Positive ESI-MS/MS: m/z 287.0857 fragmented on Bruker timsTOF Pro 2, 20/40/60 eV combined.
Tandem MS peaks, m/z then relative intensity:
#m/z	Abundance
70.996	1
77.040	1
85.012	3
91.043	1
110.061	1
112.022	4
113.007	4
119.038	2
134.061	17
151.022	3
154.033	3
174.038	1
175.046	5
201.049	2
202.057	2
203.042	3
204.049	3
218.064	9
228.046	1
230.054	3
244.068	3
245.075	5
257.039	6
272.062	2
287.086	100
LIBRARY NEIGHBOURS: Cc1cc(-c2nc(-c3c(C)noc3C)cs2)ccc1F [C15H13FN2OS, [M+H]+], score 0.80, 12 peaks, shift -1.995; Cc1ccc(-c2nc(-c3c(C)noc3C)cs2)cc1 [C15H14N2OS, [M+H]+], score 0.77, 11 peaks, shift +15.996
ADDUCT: [M+H]+
NEUTRAL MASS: 286.0776
CANDIDATE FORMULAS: C10H17F3N2S2 (-0.4 ppm), C8H14N8S2 (+0.5 ppm), C15H14N2O2S (+2.9 ppm), C10H20FO4PS (-6.9 ppm); 43 CHNOPSFCl formulas within 10 ppm
FORMULA: C15H14N2O2S
PRECURSOR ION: C15H15N2O2S+
FRAGMENTS: 257.039 C13H9N2O2S+; 245.075 C13H13N2OS+; 244.068 C13H12N2OS+
SMILES: COc1cccc(-c2nc(-c3c(C)noc3C)cs2)c1
NAME: 4-[2-(3-methoxyphenyl)-1,3-thiazol-4-yl]-3,5-dimethyl-1,2-oxazole
